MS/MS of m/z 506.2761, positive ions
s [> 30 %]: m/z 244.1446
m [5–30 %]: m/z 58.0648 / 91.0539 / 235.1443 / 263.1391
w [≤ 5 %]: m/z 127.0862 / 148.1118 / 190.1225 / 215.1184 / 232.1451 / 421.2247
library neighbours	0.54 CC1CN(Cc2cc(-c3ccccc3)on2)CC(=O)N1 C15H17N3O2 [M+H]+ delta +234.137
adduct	[M+H]+
neutral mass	505.2689
candidate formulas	C28H35N5O4 (-0.2 ppm), C21H41ClN7O3P (-1.7 ppm), C24H44Cl2F3NO2 (-2.6 ppm), C19H43N3O10S (+3.8 ppm), C19H42Cl2FN7O3 (-4.4 ppm); 81 CHNOPSFCl formulas within 5 ppm
formula	C28H35N5O4
precursor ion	C28H36N5O4+
fragments	244.1446 C14H18N3O+; 235.1443 C13H19N2O2+; 58.0648 C3H8N+
class	Carboxylic acids and derivatives / Amino acids, peptides, and analogues
groups	amide, lactam, primary amine, benzene ring
smiles	CN1N=C2CCN(C(=O)C(COCc3ccccc3)NC(=O)C(C)(C)N)CC2(Cc2ccccc2)C1=O
name	Capromorelin
instrument	Orbitrap ID-X
collision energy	NCE 30
